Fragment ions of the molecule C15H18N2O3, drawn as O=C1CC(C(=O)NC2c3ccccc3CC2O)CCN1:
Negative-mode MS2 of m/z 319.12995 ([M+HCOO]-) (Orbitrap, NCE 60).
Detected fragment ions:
abundant, over 30%: 41.99807 [CNO-],44.99771
less abundant, 5 to 30%: 96.04495 [C5H6NO-],118.06571 [C8H8N-],124.03984 [C6H6NO2-],130.06566 [C9H8N-],141.06644 [C6H9N2O2-],148.07617 [C9H10NO-],255.11337 [C15H15N2O2-]
low abundance, up to 5%: 44.01371 [CH2NO-],91.05476 [C7H7-],96.00857 [C4H2NO2-],98.06063 [C5H8NO-],123.05592 [C6H7N2O-],126.05551 [C6H8NO2-]
